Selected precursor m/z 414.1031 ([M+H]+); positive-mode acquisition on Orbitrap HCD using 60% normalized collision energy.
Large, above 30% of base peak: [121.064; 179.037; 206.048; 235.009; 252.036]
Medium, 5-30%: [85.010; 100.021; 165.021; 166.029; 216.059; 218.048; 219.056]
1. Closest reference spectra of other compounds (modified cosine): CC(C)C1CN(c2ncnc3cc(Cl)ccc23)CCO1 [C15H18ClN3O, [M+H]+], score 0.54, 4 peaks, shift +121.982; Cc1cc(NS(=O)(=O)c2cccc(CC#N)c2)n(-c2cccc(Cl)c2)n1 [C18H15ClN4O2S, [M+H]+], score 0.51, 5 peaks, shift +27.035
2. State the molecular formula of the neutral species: C21H20ClN3O2S
3. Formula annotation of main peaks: 252.036 C11H11ClN3S+, 235.009 C11H8ClN2S+, 218.048 C11H9ClN3+, 216.059 C11H10N3S+, 206.048 C10H9ClN3+, 121.064 C8H9O+
4. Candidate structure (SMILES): COc1ccc(CCC(=O)Nc2c3c(nn2-c2ccc(Cl)cc2)CSC3)cc1
